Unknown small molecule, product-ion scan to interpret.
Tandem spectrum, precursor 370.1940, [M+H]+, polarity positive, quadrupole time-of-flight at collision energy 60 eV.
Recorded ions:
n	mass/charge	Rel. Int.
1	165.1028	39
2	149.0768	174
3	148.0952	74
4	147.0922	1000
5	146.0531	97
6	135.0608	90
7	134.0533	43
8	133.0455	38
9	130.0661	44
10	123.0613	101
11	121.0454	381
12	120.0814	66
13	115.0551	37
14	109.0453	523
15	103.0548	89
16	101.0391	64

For [M+H]+ the neutral molecule weighs 370.1940 - 1.0073 = 369.1867.
A 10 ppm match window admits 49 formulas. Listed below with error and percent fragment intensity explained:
C18H25F2N3O3 +0.9 ppm, 97%
C21H24FN3O2 +4.0 ppm, 97%
C18H28FN3O2S -5.2 ppm, 97%
C16H22F3N7 -5.8 ppm, 96%
Coverage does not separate C21H24FN3O2 from C18H25F2N3O3; the formula is C21H24FN3O2 (+4.0 ppm, RDBE 11).
Subformula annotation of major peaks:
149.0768 C10H10F+, loss of C11H15N3O2
147.0922 C9H11N2+, loss of C12H14FNO2
146.0531 C10H7F+, loss of C11H18N3O2
135.0608 C9H8F+, loss of C12H17N3O2
123.0613 C8H8F+, loss of C13H17N3O2
121.0454 C8H6F+, loss of C13H19N3O2
109.0453 C7H6F+, loss of C14H19N3O2; fluorobenzyl
Spectrum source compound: O=C(NC1(c2ccc(F)cc2)CCOCC1)c1cc(N2CCCC2)ccn1, C21H24FN3O2.
